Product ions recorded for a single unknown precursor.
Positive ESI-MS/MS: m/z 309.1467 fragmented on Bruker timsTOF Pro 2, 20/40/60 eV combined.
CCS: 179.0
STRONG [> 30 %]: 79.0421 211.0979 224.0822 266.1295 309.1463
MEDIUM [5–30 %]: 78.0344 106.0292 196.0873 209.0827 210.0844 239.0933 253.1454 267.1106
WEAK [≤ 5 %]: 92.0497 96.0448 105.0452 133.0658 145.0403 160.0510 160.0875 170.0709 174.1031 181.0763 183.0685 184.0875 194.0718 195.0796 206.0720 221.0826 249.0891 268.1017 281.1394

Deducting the [M+H]+ adduct from the precursor gives 309.1467 - 1.0073 = 308.1394 Da.
My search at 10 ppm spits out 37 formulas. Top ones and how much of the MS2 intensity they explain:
C13H25FN2OS2 +0.6 ppm, 77%
C8H18ClFN10 +1.9 ppm, 78%
C16H16N6O +2.8 ppm, 97%
C12H21FN2O6 +3.4 ppm, 85%
C11H16F4N6 +7.0 ppm, 83%
Most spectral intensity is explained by C16H16N6O; it sits at +2.8 ppm with RDBE 12.
MS2 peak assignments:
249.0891 C13H9N6+, loss of C3H8O
106.0292 C6H4NO+, loss of C10H13N5
79.0421 C5H5N+, loss of C11H12N5O
78.0344 C5H4N+, loss of C11H13N5O
The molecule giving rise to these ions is CC(C)n1nnnc1-c1ccccc1NC(=O)c1ccncc1 (C16H16N6O).
